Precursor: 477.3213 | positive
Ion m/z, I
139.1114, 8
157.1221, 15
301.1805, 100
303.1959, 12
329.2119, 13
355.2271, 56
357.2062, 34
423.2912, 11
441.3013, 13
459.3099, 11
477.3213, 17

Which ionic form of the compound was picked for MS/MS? [M+H-H2O]+
State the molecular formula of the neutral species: C28H46O7
Which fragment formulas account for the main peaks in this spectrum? 441.3013 C28H41O4+; 423.2912 C28H39O3+; 357.2062 C22H29O4+; 355.2271 C23H31O3+; 329.2119 C21H29O3+; 303.1959 C19H27O3+; 301.1805 C19H25O3+; 157.1221 C9H17O2+
Which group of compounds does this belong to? Lipids and lipid-like molecules > Steroids and steroid derivatives > Bile acids, alcohols and derivatives
Natural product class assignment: Terpenoids; Steroids; Ecdysteroids
Canonical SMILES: CC(C)C(C)(O)CC(O)C(C)(O)C1CCC2(O)C3=CC(=O)C4CC(O)C(O)CC4(C)C3CCC12C
What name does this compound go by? Panuosterone
Source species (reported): Tapinella panuoides
Instrument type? Orbitrap ID-X
CE: NCE 20%
